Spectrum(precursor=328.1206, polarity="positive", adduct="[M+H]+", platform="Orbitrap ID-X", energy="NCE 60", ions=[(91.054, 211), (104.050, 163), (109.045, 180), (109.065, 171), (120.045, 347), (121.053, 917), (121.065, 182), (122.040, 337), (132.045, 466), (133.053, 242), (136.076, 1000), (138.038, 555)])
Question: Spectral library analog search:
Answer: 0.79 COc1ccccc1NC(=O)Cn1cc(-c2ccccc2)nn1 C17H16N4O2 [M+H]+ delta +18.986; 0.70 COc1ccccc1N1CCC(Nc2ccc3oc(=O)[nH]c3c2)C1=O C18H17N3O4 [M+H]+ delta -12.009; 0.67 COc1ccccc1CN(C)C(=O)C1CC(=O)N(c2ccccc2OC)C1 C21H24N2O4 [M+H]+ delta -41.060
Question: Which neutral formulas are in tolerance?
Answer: C8H16ClF2N9O (-0.4 ppm), C16H14FN5O2 (+0.5 ppm), C13H23F2NO2S2 (-1.5 ppm); 21 CHNOPSFCl formulas within 5 ppm
Question: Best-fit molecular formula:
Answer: C16H14FN5O2
Question: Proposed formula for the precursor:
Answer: C16H15FN5O2+
Question: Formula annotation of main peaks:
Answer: 136.076 C8H10NO+; 132.045 C8H6NO+; 120.045 C7H6NO+
Question: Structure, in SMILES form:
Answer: c1ccc(-c2nnn(CC(=O)Nc3ccccc3OC)n2)c(F)c1
